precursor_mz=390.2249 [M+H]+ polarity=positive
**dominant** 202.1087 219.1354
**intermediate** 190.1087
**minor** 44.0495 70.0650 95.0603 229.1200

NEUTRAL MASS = 389.2175
CANDIDATE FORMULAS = C18H27N7O3 (+0.2 ppm), C23H32FNOS (-3.2 ppm), C17H31N3O7 (+3.7 ppm), C18H30ClF2N5 (+4.7 ppm); 24 CHNOPSFCl formulas within 5 ppm
FORMULA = C18H27N7O3
SMILES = CC(NC(=O)OC(C)(C)C)C(=O)NCc1nnc2ccc(N3CCCC3)nn12
INSTRUMENT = Orbitrap ID-X
COLLISION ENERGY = NCE 60%
